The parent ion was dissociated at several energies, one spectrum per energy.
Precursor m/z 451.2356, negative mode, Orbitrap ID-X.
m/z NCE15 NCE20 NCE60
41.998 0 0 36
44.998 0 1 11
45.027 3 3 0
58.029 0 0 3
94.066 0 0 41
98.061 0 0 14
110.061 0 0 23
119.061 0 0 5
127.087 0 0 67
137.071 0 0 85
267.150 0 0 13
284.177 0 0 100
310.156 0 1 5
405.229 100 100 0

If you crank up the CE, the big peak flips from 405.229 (C24H29N4O2-) to 284.177 (C17H22N3O-).
Precursor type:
[M+HCOO]-
What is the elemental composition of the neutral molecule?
C24H30N4O2
Structure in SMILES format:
Cc1ccc2[nH]cc(CCNC(=O)C3CCCN(C(=O)c4[nH]c(C)cc4C)C3)c2c1
State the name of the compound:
1-(3,5-DIMETHYL-1H-PYRROLE-2-CARBONYL)-N-[2-(5-METHYL-1H-INDOL-3-YL)ETHYL]PIPERIDINE-3-CARBOXAMIDE
